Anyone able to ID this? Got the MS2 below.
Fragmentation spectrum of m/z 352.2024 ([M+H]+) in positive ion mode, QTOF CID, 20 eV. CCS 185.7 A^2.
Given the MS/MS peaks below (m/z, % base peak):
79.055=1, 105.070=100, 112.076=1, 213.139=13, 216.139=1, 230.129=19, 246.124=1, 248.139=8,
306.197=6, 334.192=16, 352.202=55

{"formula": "C21H25N3O2", "smiles": "O=C1CCCCC(C(=O)N(Cc2ccccn2)Cc2ccccc2C)N1"}
